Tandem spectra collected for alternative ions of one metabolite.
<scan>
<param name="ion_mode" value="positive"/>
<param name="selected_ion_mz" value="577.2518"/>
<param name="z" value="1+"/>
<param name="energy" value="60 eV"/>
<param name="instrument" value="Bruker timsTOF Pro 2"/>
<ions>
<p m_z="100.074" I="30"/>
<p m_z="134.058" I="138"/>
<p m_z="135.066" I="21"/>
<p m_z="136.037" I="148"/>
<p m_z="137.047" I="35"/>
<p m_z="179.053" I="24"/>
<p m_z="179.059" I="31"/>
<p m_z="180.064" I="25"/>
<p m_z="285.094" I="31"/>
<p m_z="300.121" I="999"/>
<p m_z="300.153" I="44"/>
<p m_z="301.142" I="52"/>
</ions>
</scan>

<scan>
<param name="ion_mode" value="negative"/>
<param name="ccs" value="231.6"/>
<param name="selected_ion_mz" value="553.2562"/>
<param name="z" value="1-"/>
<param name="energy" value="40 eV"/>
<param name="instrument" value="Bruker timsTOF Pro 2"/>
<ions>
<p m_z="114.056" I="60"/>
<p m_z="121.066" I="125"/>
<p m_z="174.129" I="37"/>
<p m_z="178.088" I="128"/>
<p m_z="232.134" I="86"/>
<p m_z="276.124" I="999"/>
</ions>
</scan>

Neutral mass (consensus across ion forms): 277.1313 from 577.2518 as [2M+Na]+; 277.1317 from 553.2562 as [2M-H]-
formula: C15H19NO4
fragments: from the [2M+Na]+ precursor, 300.121 C15H19NNaO4+, 137.047 C7H7NO2+, 136.037 C5H7NNaO2+, 134.058 C6H9NNaO+
smiles: Cc1cccc(C)c1OCC(=O)N1CCC(C(=O)O)C1
